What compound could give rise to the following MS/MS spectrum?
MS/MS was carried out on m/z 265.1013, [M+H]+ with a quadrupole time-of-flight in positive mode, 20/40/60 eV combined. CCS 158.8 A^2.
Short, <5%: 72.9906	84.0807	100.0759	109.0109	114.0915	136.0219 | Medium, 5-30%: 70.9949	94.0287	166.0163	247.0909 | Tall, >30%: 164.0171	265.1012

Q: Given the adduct [M+H]+, what is the neutral mass? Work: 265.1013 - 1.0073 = 264.0940 Da.
At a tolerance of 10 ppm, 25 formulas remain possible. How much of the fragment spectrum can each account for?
C10H17FN2O3S -1.4 ppm, 33%
C7H15F3N2O5 +2.7 ppm, 68%
C13H16N2O2S +2.9 ppm, 95%
C8H17ClN6S +6.2 ppm, 78%
C10H20N2O2S2 -9.8 ppm, 20%
The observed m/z 247.0909 matches C13H15N2OS+, which is contained in C13H16N2O2S and absent from C8H17ClN6S.
Final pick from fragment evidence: C13H16N2O2S, at +2.9 ppm, RDBE 7.
What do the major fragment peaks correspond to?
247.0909 C13H15N2OS+, loss of water (H2O)
164.0171 C8H6NOS+, loss of C5H11NO
136.0219 C7H6NS+, loss of C6H11NO2
114.0915 C6H12NO+, loss of C7H5NOS
Structure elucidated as OC1CCCN(Cc2csc(-c3ccco3)n2)C1; its formula is C13H16N2O2S.
